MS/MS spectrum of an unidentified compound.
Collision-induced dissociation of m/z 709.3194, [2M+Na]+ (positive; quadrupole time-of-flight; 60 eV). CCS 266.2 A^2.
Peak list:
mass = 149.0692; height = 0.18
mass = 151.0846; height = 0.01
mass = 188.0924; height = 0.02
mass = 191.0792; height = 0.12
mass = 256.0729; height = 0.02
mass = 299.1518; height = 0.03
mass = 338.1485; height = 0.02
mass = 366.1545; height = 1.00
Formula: C17H21N5O3. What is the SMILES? O=C(N)C1CCCCN1C(=O)c1nnn(-c2ccc(OC)cc2)c1C.
